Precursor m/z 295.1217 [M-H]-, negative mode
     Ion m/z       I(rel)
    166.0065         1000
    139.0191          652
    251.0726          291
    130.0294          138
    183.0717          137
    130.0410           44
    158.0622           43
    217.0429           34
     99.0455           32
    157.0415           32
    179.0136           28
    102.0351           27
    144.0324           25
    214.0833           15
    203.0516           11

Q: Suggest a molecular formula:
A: C15H21ClN2O2
Q: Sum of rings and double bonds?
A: 6
Q: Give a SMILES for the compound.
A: CN(C)Cc1cc(NC(=O)C2CCCOC2)ccc1Cl
Q: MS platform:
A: Bruker timsTOF Pro 2
Q: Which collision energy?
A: 60 eV
Q: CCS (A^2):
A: 175.9
